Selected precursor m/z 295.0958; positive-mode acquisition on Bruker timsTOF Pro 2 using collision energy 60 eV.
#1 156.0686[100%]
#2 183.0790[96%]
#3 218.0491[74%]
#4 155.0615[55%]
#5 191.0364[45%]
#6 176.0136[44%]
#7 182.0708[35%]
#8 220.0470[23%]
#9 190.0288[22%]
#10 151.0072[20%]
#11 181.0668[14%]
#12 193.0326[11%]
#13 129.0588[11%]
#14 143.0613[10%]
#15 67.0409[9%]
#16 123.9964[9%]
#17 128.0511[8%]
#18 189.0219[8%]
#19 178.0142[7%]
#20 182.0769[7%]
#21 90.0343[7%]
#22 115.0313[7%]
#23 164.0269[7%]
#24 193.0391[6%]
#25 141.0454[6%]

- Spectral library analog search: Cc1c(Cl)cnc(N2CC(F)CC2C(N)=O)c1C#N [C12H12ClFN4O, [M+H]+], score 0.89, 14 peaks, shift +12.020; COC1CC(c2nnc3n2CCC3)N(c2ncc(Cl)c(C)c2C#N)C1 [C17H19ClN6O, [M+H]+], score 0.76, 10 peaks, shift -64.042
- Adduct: [M+H]+
- What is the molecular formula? C13H15ClN4O2
- Write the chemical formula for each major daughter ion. 218.0491 C11H9ClN3+, 189.0219 C10H6ClN2+, 151.0072 C7H4ClN2+, 123.9964 C6H3ClN+, 67.0409 C4H5N+
- Precursor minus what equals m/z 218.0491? C2H7NO2
- Total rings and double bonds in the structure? 8
- Top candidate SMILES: COC1CC(C(N)=O)N(c2ncc(Cl)c(C)c2C#N)C1
